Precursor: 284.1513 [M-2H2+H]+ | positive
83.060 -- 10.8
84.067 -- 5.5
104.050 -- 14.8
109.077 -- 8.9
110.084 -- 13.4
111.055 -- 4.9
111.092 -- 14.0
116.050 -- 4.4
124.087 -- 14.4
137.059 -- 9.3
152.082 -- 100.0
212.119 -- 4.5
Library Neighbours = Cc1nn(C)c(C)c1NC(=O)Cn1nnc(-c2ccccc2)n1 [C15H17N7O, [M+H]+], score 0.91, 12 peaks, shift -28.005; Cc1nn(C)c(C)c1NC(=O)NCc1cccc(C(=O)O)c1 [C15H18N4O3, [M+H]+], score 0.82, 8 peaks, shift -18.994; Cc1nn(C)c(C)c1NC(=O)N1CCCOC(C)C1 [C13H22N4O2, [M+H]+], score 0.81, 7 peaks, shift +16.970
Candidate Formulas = C7H23ClFN9 (+1.5 ppm), C12H22FN5O2 (-1.5 ppm), C15H21N5O (+2.5 ppm); 10 CHNOPSFCl formulas within 10 ppm
Formula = C15H21N5O
Name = N-[3-(1H-imidazol-1-yl)-2-methylpropyl]-4,5,6,7-tetrahydro-2H-indazole-3-carboxamide
Smiles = CC(CNC(=O)c1[nH]nc2c1CCCC2)Cn1ccnc1
Instrument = Bruker timsTOF Pro 2
Collision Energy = 40 eV
Ccs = 169.3
